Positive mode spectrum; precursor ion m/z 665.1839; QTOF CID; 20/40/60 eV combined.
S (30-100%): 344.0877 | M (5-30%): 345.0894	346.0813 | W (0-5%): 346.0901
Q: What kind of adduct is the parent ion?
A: [2M+Na]+
Q: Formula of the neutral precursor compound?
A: C15H19N3OS2
